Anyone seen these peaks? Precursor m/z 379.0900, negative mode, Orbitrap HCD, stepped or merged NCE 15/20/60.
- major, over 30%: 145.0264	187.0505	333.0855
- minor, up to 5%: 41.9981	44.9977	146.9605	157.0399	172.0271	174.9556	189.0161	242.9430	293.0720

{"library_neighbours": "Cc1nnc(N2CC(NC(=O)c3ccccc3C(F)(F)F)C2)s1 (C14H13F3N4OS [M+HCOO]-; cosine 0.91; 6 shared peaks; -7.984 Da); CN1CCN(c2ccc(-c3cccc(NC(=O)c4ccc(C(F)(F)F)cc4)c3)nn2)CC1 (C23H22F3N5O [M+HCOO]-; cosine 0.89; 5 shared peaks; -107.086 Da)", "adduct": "[M+HCOO]-", "candidate_formulas": "C15H24ClO2PS (-1.6 ppm), C9H21Cl2FN6S (+2.5 ppm), C17H13F3N2O2 (-3.3 ppm), C18H17F2O2P (-4.9 ppm), C12H25ClFO3PS (-5.0 ppm); 46 CHNOPSFCl formulas within 5 ppm", "formula": "C17H13F3N2O2", "fragments": "333.0855 C17H12F3N2O2-, 293.0720 C17H10FN2O2-, 187.0505 C10H7N2O2-, 145.0264 C7H4F3-", "smiles": "FC(F)(F)c1ccccc1C(=O)Nc1ccc2c(c1)CC(=O)N2C"}
